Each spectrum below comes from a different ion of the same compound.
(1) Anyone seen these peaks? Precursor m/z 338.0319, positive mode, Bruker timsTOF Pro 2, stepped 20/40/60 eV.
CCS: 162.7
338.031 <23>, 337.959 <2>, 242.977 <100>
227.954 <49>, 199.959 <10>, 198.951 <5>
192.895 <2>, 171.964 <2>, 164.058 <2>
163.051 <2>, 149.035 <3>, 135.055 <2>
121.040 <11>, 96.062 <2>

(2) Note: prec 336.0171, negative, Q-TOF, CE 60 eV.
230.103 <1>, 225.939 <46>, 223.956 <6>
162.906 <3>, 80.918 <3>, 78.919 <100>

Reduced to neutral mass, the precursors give 337.0246 from 338.0319 as [M+H]+; 337.0244 from 336.0171 as [M-H]-.
Which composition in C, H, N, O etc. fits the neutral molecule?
C11H14BrF2N3O2
Assigned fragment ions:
from the [M-H]- precursor, 225.939 C7H3BrN2O2-; 78.919 Br-
Putative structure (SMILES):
COc1ncc(NC(=O)N(C)CC(F)F)c(C)c1Br
Chemical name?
1-(5-bromo-6-methoxy-4-methylpyridin-3-yl)-3-(2,2-difluoroethyl)-3-methylurea
